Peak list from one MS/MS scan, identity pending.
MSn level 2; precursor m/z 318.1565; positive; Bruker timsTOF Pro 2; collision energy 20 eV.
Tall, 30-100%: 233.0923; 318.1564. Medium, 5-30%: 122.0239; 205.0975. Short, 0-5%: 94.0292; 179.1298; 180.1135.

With [M+H]+ as the ion type, we get M = 318.1565 - 1.0073 = 317.1492.
31 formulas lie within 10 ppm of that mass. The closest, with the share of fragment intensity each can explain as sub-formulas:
C15H19N5O3 +1.4 ppm, 100%
C10H20ClN9O +4.1 ppm, 100%
C9H20N9O2P +4.6 ppm, 100%
Coverage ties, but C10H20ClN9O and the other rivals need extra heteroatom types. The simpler C15H19N5O3 is right (+1.4 ppm; RDBE 9).
Key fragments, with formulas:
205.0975 C11H13N2O2+, loss of C4H7N3O
180.1135 C9H14N3O+, loss of C6H6N2O2
122.0239 C6H4NO2+, loss of C9H16N4O
Observed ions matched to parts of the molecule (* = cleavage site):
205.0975 *C1CCCN(C(=O)c2cncc(O)c2)C1
180.1135 *CCCC(C*)c1nc(N(C)C)no1
122.0239 *C(=O)c1cncc(O)c1
These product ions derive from CN(C)c1noc(C2CCCN(C(=O)c3cncc(O)c3)C2)n1, molecular formula C15H19N5O3.
Alternative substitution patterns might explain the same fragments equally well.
